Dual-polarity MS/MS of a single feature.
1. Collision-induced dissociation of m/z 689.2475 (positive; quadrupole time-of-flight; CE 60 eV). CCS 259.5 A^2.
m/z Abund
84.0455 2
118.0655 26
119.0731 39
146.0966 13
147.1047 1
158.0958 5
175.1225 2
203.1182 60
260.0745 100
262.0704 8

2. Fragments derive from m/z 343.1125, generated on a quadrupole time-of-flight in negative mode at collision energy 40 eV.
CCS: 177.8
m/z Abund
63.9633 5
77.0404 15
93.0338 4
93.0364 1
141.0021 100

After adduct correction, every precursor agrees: 344.1201 from 689.2475 as [2M+H]+, 344.1198 from 343.1125 as [M-H]-.
formula: C18H20N2O3S
fragments: from the [M-H]- precursor, 141.0021 C6H5O2S-, 77.0404 C6H5-, 63.9633 O2S-
smiles: O=C(CNc1cccc(CS(=O)(=O)c2ccccc2)c1)NC1CC1
